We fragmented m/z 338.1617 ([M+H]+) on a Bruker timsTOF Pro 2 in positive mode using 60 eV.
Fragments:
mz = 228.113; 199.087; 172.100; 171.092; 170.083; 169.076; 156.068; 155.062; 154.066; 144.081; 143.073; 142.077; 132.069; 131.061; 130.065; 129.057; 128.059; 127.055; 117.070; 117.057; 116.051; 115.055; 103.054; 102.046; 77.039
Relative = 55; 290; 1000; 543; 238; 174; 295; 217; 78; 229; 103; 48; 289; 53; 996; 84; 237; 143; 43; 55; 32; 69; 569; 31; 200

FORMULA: C18H19N5O2
SMILES: Cc1cc(C)n(-c2ccc(C(=O)NCc3nnc(C4CC4)o3)cc2)n1
